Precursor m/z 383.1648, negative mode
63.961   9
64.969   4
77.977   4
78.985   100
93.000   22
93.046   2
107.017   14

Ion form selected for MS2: [M+HCOO]-. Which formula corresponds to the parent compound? C17H26N2O3S. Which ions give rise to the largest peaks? 107.017 C3H7O2S-; 93.000 C2H5O2S-; 78.985 CH3O2S-. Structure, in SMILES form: C1CCC(c2ccccc2)CCN1C(=O)NCCS(=O)(=O)CC. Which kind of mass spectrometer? Bruker timsTOF Pro 2. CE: 60 eV. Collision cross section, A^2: 204.1.
